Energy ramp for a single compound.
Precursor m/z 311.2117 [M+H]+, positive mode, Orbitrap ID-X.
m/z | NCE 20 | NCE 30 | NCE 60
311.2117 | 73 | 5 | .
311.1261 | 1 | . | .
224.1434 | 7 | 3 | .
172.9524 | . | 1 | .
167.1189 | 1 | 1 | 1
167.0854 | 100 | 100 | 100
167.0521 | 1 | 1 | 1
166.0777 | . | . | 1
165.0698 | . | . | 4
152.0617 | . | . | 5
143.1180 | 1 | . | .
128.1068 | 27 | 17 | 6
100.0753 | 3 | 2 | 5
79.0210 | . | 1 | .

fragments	167.0854 C13H11+; 128.1068 C7H14NO+
formula	C20H26N2O
smiles	c1ccc(-c2ccc(CNCCCN3CCOCC3)cc2)cc1
